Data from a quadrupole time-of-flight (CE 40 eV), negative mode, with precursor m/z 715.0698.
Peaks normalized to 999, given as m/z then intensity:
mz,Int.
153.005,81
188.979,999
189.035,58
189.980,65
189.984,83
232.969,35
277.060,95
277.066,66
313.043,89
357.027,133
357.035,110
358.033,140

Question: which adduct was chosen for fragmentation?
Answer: [2M-H]-
Question: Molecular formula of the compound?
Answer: C14H15ClN2O5S
Question: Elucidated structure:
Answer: CCc1onc(C)c1NS(=O)(=O)c1cc(Cl)c(C)c(C(=O)O)c1
